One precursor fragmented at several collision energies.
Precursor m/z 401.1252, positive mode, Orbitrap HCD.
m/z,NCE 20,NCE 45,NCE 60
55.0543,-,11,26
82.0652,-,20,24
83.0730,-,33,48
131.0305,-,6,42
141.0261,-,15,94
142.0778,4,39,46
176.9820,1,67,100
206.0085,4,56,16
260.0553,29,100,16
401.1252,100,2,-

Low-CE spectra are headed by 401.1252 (C17H20F3N4O2S+); high-CE spectra are headed by 176.9820 (C6H3F2O2S+).
Adduct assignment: [M+H]+. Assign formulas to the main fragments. 260.0553 C11H12F2NO2S+; 206.0085 C7H6F2NO2S+; 176.9820 C6H3F2O2S+; 142.0778 C6H9FN3+; 83.0730 C5H9N+; 82.0652 C5H8N+; 55.0543 C4H7+. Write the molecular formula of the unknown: C17H19F3N4O2S. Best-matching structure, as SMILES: Cc1ncnc(N(C)C2CCCN(S(=O)(=O)c3cc(F)cc(F)c3)C2)c1F.
